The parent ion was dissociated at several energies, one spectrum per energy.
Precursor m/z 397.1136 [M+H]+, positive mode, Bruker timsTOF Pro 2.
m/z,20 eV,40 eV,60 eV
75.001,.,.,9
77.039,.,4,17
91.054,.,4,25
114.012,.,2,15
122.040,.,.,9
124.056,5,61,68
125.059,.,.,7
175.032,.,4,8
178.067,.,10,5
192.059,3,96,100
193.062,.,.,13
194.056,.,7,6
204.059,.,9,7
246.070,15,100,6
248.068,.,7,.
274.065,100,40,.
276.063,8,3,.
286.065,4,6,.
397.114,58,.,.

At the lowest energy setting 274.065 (C13H12N3O2S+) is the base peak; at the highest, 192.059 (C9H10N3S+) is.
- Anyone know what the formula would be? C20H17FN4O2S
- Molecular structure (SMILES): O=C(Nc1nnc(Cc2ccccc2)s1)C1CC(=O)N(c2ccccc2F)C1
- Assigned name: N-(5-benzyl-1,3,4-thiadiazol-2-yl)-1-(2-fluorophenyl)-5-oxopyrrolidine-3-carboxamide
